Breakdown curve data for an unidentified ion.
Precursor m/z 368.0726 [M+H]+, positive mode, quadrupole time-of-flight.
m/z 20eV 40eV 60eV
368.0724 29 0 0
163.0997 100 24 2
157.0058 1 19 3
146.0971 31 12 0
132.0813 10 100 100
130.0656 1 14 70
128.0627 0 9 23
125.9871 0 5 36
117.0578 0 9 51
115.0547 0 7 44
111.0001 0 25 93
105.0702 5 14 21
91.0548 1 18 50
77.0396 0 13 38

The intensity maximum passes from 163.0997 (C10H13NO+) at low energy to 132.0813 (C9H10N+) at high energy.
Annotate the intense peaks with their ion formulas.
163.0997 C10H13NO+, 146.0971 C10H12N+, 132.0813 C9H10N+, 130.0656 C9H8N+, 128.0627 C10H8+, 117.0578 C8H7N+, 115.0547 C9H7+, 111.0001 C6H4Cl+
What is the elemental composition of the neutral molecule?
C17H18ClNO4S
Putative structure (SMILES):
COc1cc(Cl)ccc1S(=O)(=O)N1CCOC(c2ccccc2)C1
